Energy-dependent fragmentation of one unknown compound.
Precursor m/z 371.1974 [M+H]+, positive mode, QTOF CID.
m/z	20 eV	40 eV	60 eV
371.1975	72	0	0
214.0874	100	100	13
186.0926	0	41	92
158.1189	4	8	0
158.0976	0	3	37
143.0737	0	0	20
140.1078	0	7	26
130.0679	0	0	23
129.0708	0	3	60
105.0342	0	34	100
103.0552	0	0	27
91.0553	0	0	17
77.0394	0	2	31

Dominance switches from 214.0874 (C13H12NO2+) to 105.0342 (C7H5O+) across the collision energy range.
Peak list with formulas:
214.0874 C13H12NO2+, 186.0926 C12H12NO+, 158.0976 C11H12N+, 143.0737 C10H9N+, 140.1078 C8H14NO+, 130.0679 C9H8N+, 105.0342 C7H5O+, 91.0553 C7H7+
Neutral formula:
C21H26N2O4
Top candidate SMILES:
O=C(O)CCC1CCCCN1C(=O)CCCc1ncc(-c2ccccc2)o1
